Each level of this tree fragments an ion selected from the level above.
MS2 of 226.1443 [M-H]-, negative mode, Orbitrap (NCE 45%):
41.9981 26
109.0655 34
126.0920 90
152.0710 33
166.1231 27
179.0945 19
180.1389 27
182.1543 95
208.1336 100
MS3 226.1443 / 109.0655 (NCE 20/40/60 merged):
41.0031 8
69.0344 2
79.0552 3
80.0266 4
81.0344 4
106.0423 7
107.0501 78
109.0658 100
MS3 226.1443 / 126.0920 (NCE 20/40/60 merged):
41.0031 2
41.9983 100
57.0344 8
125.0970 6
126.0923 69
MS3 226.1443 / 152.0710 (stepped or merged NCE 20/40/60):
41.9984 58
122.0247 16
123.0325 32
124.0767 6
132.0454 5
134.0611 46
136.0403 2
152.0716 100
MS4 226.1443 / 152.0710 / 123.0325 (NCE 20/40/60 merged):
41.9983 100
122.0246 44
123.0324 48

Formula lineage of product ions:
C12H20NO3-, minus C5H11NO2 gives C7H9O-
C12H20NO3-, minus C5H8O2 gives C7H12NO-
C12H20NO3-, minus C4H10O gives C8H10NO2-, minus C2H5 gives C6H5NO2-
Suggest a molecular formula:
C12H21NO3
Deduced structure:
C1(CC(=O)NC(C)(C)C)(C(=O)O)CCCC1
